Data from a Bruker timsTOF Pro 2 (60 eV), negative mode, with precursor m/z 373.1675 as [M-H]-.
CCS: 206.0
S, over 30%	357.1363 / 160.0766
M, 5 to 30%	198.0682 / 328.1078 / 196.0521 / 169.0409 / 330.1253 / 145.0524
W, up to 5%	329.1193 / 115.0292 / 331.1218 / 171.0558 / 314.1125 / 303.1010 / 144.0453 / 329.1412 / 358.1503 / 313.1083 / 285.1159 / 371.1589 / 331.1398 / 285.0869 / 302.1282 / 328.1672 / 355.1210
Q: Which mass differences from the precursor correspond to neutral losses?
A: C2H7N (dimethylamine or ethylamine) to 328.1078
Q: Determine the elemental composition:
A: C22H22N4O2
Q: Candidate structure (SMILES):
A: CN(C)c1ccc2cc(NC(=O)c3ccc4c(c3)CCC(=O)N4C)ccc2n1
Q: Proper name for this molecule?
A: N-[2-(dimethylamino)quinolin-6-yl]-1-methyl-2-oxo-1,2,3,4-tetrahydroquinoline-6-carboxamide
